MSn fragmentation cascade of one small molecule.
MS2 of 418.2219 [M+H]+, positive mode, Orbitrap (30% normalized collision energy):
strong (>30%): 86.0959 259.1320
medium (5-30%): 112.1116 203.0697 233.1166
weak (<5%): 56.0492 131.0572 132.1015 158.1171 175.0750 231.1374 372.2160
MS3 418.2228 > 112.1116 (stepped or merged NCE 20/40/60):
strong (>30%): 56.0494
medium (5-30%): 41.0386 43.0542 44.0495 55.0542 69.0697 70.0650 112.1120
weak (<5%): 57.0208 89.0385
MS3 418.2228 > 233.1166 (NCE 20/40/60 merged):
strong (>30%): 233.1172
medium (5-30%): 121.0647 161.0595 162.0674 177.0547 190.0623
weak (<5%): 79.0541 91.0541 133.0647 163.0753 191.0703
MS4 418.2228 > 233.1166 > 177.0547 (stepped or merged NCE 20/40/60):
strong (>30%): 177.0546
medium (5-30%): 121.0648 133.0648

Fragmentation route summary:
C23H32NO6+ -(C16H18O6)-> C7H14N+
C23H32NO6+ -(C9H15NO3)-> C14H17O3+ -(C4H8)-> C10H9O3+
Question: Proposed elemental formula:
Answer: C23H31NO6
Question: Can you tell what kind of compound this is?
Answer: Organic acids and derivatives / Carboxylic acids and derivatives
Question: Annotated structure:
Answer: c1c(CCCC)c2ccc(OC(C)C(=O)NC(CC(C)C)C(=O)O)c(C)c2oc1=O
Question: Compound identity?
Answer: EiM07-16987
